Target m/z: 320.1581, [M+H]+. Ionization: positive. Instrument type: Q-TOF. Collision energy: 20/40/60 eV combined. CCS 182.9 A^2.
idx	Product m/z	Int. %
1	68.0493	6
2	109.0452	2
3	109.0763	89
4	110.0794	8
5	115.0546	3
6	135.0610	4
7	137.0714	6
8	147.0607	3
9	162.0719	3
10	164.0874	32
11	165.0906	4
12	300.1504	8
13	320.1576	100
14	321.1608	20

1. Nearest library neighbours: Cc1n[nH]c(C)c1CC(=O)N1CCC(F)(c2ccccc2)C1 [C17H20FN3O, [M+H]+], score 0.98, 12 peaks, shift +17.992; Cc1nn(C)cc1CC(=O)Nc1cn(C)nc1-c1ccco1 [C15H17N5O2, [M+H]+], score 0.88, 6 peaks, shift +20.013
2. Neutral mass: 319.1496
3. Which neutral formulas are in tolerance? C17H22FN3S (-3.2 ppm), C11H21F4N3O3 (-3.4 ppm), C17H19F2N3O (+3.8 ppm); 30 CHNOPSFCl formulas within 10 ppm
4. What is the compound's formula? C17H19F2N3O
5. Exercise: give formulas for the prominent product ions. 300.1504 C17H19FN3O+, 164.0874 C10H11FN+, 137.0714 C7H9N2O+, 135.0610 C9H8F+, 109.0763 C6H9N2+, 68.0493 C4H6N+
6. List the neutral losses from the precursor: FH (hydrogen fluoride) to 300.1504
7. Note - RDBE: 9
8. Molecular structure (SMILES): Cc1n[nH]c(C)c1CC(=O)N1CCC(F)(c2ccccc2F)C1
